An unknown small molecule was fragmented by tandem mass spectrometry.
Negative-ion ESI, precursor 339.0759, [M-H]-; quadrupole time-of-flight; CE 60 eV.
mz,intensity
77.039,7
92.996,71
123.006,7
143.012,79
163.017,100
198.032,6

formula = C16H12F4N2O2
smiles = C(F)(F)(F)c1cc(C(=O)NC(C(N)=O)c2ccccc2)ccc1F
